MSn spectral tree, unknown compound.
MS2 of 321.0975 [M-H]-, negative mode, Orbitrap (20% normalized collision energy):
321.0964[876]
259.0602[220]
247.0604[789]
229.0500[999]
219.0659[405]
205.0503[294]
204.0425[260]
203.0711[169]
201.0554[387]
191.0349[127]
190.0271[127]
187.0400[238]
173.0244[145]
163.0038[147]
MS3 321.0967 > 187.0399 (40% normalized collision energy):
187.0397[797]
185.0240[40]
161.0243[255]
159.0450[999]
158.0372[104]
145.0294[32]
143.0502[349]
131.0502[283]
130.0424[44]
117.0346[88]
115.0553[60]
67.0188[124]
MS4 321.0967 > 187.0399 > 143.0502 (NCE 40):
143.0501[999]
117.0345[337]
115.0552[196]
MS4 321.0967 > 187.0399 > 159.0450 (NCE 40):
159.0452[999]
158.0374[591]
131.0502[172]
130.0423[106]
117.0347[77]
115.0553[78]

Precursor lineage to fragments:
C16H17O7- -(C5H10O4)-> C11H7O3- -(CO2)-> C10H7O-
C16H17O7- -(C5H10O4)-> C11H7O3- -(CO)-> C10H7O2-
{"formula": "C16H18O7", "class": "Naphthopyrans / Naphthopyranones", "smiles": "CC1OC(CCO)CC2(O)C(=O)c3cccc(O)c3C(=O)C12O", "reported_from": "Streptomyces hebeiensis"}
